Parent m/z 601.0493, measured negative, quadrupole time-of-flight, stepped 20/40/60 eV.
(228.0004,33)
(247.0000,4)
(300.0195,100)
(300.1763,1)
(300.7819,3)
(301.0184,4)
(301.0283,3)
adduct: [2M-H]-
neutral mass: 301.0272
formula: C13H13Cl2NO3
precursor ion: C26H25Cl4N2O6-
smiles: O=C(O)CCNC(=O)C1CC1c1cccc(Cl)c1Cl
